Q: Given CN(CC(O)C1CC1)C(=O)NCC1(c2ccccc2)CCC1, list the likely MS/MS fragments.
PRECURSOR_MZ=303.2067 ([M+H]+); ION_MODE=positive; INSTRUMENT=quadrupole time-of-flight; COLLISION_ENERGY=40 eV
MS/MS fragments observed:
MZ = { 67.0540,68.0492,69.0694,82.0653,83.0728,91.0545,96.0809,98.0968,117.0693,141.1025 };
relInt = { 6,9,3,6,11,47,3,100,2,3 };
label = ["C5H7+","C4H6N+","C5H9+","C5H8N+","C5H9N+","C7H7+","C6H10N+","C6H12N+","C9H9+","C7H13N2O+"]
